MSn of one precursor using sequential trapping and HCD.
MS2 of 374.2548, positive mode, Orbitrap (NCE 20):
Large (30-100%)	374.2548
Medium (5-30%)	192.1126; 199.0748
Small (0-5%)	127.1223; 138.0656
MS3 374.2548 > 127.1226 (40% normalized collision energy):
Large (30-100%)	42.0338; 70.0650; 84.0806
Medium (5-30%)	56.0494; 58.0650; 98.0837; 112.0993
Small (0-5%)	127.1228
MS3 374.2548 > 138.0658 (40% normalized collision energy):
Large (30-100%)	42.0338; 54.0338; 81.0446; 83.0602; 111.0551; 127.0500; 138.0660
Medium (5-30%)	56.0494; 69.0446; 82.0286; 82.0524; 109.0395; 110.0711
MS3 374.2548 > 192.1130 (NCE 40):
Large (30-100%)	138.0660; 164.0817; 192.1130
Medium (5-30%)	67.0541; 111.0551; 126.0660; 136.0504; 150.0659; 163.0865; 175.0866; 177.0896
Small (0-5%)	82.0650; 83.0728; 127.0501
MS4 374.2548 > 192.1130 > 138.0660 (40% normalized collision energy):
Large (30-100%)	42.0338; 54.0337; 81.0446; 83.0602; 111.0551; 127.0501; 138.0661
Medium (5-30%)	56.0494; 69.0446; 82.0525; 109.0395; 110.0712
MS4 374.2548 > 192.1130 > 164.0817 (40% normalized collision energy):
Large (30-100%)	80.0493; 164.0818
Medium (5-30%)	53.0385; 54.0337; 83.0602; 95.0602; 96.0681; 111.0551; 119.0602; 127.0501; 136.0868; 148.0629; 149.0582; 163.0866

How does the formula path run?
C20H32N5O2+ -(C13H17N3O2)-> C7H15N2+
C20H32N5O2+ -(C14H24N2O)-> C6H8N3O+
C20H32N5O2+ -(C10H18N2O)-> C10H14N3O+ -(C4H6)-> C6H8N3O+
C20H32N5O2+ -(C10H18N2O)-> C10H14N3O+ -(C2H4)-> C8H10N3O+
1. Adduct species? [M+H]+
2. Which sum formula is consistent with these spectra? C20H31N5O2
3. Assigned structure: CCN1CCN(CC#CCOC2CCN(c3nccn(C)c3=O)CC2)CC1
4. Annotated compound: 3-(4-{[4-(4-ethylpiperazin-1-yl)but-2-yn-1-yl]oxy}piperidin-1-yl)-1-methyl-1,2-dihydropyrazin-2-one
